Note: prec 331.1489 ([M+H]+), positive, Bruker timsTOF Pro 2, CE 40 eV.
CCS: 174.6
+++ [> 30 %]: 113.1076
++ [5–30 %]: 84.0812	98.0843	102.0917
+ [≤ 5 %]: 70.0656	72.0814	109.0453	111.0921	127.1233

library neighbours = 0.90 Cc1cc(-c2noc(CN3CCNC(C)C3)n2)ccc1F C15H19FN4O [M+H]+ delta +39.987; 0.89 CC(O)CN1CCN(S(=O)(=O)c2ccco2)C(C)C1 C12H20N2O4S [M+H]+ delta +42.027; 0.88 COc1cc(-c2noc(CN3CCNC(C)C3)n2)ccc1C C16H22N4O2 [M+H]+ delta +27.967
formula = C15H23FN2O3S
smiles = CC1CN(CC(C)O)CCN1S(=O)(=O)c1cccc(F)c1C
